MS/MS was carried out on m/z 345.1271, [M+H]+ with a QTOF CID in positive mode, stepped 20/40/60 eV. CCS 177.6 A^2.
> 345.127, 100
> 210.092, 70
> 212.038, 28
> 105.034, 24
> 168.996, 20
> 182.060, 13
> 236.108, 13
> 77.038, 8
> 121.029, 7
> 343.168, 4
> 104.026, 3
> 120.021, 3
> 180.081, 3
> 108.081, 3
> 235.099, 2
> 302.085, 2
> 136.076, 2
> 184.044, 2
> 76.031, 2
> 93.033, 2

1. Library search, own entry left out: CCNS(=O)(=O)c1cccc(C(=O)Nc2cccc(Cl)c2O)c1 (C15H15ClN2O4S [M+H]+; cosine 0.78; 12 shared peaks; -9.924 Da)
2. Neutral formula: C18H20N2O3S
3. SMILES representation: CN(C)S(=O)(=O)c1cccc(C(=O)N2CCCc3ccccc32)c1
